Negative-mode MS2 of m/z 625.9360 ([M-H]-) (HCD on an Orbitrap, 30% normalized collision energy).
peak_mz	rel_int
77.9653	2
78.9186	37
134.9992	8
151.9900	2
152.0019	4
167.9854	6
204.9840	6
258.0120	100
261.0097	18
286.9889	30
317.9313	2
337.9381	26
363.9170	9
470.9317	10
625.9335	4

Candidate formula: C24H17BrCl2FN3O5S. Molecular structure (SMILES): CCC(=O)NS(=O)(=O)c1ccc(NC(=O)Cc2ccc(Br)c(Oc3cc(Cl)cc(C#N)c3)c2F)c(Cl)c1. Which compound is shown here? Elsulfavirine.
